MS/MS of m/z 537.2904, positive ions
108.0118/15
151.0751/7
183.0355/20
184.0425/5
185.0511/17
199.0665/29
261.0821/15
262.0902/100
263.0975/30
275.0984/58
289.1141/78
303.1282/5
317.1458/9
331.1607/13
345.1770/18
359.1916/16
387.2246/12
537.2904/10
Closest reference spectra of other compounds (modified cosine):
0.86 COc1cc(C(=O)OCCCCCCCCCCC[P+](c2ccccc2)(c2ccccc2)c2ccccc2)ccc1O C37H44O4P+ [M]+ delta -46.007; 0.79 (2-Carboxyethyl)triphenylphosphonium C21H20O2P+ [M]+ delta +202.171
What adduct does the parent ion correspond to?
[M]+
Provide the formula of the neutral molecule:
C36H42O2P+
What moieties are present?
ketone, benzene ring, long alkyl chain
Structure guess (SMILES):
c1ccc([P+](CCCCCCCCCCC2=CC(=O)C(C)=C(C)C2=O)(c2ccccc2)c2ccccc2)cc1
Common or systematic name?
SKQ-1 ion
Instrument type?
Orbitrap ID-X
Energy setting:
60% (normalized)
